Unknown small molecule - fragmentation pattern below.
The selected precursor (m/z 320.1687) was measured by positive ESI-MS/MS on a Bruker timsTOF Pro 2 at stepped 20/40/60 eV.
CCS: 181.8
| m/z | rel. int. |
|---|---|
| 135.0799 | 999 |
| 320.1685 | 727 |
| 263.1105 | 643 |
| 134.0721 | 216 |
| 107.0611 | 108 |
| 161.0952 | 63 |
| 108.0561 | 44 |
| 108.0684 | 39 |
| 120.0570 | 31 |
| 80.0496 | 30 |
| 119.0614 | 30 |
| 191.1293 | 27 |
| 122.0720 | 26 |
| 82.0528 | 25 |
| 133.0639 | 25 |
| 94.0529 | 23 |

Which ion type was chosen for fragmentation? [M+H]+. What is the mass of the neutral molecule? 319.1609. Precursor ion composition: C16H20F2N5+. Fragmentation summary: 263.1105 C13H13F2N4+; 161.0952 C9H11N3+; 135.0799 C7H9N3+; 134.0721 C7H8N3+; 108.0561 C5H6N3+. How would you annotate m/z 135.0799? C7H9N3+. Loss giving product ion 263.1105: C3H7N. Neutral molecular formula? C16H19F2N5. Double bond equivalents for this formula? 9. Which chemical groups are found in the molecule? tertiary amine; aniline nitrogen; benzene ring; piperazine; pyrimidine; aryl fluoride. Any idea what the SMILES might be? CN1CCN(c2ncc(CNc3cc(F)ccc3F)cn2)CC1.
